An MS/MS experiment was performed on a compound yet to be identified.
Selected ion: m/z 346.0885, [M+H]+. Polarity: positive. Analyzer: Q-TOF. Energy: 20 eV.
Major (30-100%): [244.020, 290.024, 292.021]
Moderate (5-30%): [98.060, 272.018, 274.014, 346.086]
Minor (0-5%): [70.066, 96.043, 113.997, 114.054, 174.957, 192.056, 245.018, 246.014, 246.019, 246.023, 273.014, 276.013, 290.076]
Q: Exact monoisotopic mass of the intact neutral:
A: 345.0802
Q: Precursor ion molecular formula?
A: C15H21ClNO4S+
Q: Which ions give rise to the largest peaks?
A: 290.024 C11H13ClNO4S+, 244.020 C10H11ClNO2S+, 114.054 C5H8NO2+, 98.060 C5H8NO+
Q: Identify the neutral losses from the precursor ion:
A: C4H8 (butene) to 290.024
Q: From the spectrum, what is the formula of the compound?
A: C15H20ClNO4S
Q: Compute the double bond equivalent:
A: 6
Q: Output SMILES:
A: CC(C)(C)OC(=O)C1CCN(S(=O)(=O)c2ccccc2Cl)C1
